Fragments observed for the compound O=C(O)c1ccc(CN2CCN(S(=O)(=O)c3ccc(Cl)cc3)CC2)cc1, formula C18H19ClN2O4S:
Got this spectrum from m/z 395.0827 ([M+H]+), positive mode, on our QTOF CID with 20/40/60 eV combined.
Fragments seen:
77.039 (7, C6H5+), 83.061 (5, C4H7N2+), 84.068 (2, C4H8N2+), 107.049 (56, C7H7O+), 135.044 (100, C8H7O2+), 178.087 (26, C10H12NO2+), 220.120 (2, C12H16N2O2+), 395.083 (77, C18H20ClN2O4S+)
CCS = 194.4
